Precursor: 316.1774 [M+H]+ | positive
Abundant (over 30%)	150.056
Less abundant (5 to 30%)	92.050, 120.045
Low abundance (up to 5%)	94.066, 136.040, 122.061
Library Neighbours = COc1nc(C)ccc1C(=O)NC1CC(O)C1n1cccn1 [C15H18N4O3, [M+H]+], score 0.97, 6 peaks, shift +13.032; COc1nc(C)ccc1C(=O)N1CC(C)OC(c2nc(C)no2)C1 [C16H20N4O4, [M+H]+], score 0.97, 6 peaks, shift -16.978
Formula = C16H21N5O2
Fragments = 150.056 C8H8NO2+; 120.045 C7H6NO+; 94.066 C6H8N+; 92.050 C6H6N+
Groups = amide, methoxy, pyridine, piperidine
Smiles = COc1nc(C)ccc1C(=O)N1CCCC(Cn2ccnn2)C1
Instrument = Bruker timsTOF Pro 2
Collision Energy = 40 eV
Ccs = 166.5
